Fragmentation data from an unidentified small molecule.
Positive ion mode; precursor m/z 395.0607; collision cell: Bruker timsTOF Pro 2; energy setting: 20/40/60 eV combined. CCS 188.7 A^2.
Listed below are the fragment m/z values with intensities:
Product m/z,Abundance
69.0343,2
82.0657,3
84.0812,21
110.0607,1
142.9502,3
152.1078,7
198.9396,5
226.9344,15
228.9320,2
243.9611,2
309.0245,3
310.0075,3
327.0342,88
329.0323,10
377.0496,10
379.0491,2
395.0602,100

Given [M+H]+, one obtains M = 395.0607 - 1.0073 = 394.0534 Da.
The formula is C17H19BrN2O4 (+1.5 ppm, RDBE 9).
Interpretation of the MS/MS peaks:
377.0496 C17H18BrN2O3+, loss of water (H2O)
327.0342 C13H16BrN2O3+, loss of C4H4O
309.0245 C13H14BrN2O2+, loss of C4H6O2
226.9344 C8H4BrO3+, loss of C9H16N2O
198.9396 C7H4BrO2+, loss of C10H16N2O2
152.1078 C9H14NO+, loss of C8H6BrNO3
84.0812 C5H10N+, loss of C12H10BrNO4; tetrahydropyridinium (piperidine type)
Here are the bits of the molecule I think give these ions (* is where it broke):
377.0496 *C(=O)c1cc(Br)cc(C(=O)NC2CCN(C(=O)C3CC3)CC2)c1
327.0342 *N1CCC(NC(=O)c2cc(Br)cc(C(=O)O)c2)CC1
226.9344 *C(=O)c1cc(Br)cc(C(=O)O)c1
198.9396 *c1cc(Br)cc(C(=O)O)c1
The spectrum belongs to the C17H19BrN2O4 compound O=C(O)c1cc(Br)cc(C(=O)NC2CCN(C(=O)C3CC3)CC2)c1.
